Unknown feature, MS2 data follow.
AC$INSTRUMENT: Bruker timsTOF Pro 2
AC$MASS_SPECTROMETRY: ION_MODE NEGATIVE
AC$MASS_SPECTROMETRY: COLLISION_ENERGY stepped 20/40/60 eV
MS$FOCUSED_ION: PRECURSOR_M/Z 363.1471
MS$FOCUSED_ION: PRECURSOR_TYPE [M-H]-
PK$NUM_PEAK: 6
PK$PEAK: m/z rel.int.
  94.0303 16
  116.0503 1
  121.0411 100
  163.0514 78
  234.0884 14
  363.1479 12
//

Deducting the [M-H]- adduct from the precursor gives 363.1471 + 1.0073 = 364.1544 Da.
80 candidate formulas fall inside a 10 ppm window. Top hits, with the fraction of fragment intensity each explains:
C13H20N10OS +0.4 ppm, 100%
C17H21FN4O4 -0.8 ppm, 100%
C18H25N2O4P -2.2 ppm, 100%
C20H20N4O3 +2.3 ppm, 100%
Tie-break: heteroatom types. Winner C20H20N4O3 (+2.3 ppm, RDBE 13); runner-up C13H20N10OS needs more element kinds.
Main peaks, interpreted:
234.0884 C11H12N3O3-, loss of C9H7N
163.0514 C8H7N2O2-, loss of C12H12N2O
121.0411 C6H5N2O-, loss of C14H14N2O2
Cleavage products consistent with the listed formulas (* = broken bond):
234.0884 *N(CC)C(=O)Nc1ccc2c(c1)NC(=O)CO2
163.0514 *Nc1ccc2c(c1)NC(=O)CO2
Assigned: 3-ethyl-3-[(1H-indol-5-yl)methyl]-1-(3-oxo-3,4-dihydro-2H-1,4-benzoxazin-6-yl)urea / C20H20N4O3 / CCN(Cc1ccc2[nH]ccc2c1)C(=O)Nc1ccc2c(c1)NC(=O)CO2
